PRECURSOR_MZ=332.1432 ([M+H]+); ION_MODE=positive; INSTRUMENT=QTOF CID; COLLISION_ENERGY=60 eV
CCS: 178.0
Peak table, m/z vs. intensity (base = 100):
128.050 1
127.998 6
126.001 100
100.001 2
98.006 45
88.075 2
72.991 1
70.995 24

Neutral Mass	331.1354
Precursor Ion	C17H22N3O2S+
Fragments	126.001 C5H4NOS+, 98.006 C4H4NS+
Formula	C17H21N3O2S
Rdbe	9
Groups	amide, tertiary amine, benzene ring, morpholine, thiazole
Smiles	Cc1ncsc1C(=O)NCC(c1ccccc1)N1CCOCC1
